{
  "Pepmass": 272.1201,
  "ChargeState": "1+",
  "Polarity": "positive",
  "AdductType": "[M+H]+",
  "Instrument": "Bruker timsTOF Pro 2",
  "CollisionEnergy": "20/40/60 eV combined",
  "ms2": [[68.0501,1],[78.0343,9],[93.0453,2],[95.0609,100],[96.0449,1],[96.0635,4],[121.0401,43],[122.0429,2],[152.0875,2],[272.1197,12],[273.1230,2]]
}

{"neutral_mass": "271.1121", "candidate_formulas": "C12H15F2N3O2 (-1.5 ppm), C7H16ClF2N7 (+1.6 ppm), C15H14FN3O (+2.7 ppm); 21 CHNOPSFCl formulas within 10 ppm", "formula": "C15H14FN3O", "smiles": "O=C(Nc1ccncc1)NC1CC1c1ccc(F)cc1", "name": "3-[(1R,2S)-2-(4-fluorophenyl)cyclopropyl]-1-(pyridin-4-yl)urea"}
